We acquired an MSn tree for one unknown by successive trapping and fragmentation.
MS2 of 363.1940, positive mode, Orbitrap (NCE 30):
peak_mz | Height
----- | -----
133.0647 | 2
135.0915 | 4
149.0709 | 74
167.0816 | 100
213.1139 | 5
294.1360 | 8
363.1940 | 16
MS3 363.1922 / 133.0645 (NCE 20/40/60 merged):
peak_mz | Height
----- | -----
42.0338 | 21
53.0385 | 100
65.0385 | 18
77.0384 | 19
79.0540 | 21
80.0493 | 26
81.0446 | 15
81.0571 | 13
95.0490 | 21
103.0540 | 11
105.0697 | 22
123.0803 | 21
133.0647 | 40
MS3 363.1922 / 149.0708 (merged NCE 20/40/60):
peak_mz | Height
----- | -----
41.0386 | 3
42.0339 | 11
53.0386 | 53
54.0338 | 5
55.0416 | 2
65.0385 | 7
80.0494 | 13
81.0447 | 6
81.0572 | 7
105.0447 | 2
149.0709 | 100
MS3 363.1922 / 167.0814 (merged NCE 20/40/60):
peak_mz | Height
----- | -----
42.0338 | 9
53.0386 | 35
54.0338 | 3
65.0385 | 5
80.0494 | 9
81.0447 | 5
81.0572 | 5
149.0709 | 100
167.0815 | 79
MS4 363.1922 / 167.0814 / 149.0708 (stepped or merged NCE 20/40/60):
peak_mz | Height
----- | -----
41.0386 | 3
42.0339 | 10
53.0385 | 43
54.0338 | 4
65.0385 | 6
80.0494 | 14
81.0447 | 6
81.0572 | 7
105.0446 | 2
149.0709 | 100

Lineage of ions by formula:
C20H23N6O+, minus C12H14N4 gives C8H9N2O+
adduct: [M+H]+
formula: C20H22N6O
smiles: c1cccc2nc(NC(=O)c3cc(C4CC4)n(C)n3)c(N3CCCC3)nc12
